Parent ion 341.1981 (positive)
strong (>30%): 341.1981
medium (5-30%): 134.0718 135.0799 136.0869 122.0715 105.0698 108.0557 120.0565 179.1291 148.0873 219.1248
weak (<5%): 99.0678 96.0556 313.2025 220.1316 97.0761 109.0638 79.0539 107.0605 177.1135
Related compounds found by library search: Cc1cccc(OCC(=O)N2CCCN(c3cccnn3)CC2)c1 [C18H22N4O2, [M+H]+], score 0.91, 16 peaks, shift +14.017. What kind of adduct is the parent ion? [M+H]+. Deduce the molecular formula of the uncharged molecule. C19H24N4O2. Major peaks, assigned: 136.0869 C7H10N3+; 135.0799 C9H11O+; 134.0718 C7H8N3+; 122.0715 C6H8N3+; 105.0698 C8H9+. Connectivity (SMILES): Cc1cccc(OCC(=O)N2CCCN(c3cccnn3)CC2)c1C. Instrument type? Bruker timsTOF Pro 2. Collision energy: stepped 20/40/60 eV. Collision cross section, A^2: 171.1.
